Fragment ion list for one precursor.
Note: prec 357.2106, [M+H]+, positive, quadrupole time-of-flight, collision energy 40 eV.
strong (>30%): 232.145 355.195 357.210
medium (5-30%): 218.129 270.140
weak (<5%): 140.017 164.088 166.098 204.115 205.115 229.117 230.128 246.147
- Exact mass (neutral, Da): 356.2024
- Fragmentation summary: 230.128 C13H16N3O+; 218.129 C12H16N3O+; 164.088 C7H12F2NO+
- Calculated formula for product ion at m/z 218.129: C12H16N3O+
- Based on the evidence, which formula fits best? C17H26F2N4O2
- SMILES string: FC(F)COCCN1CCC(c2nccc(N3CCOCC3)n2)CC1
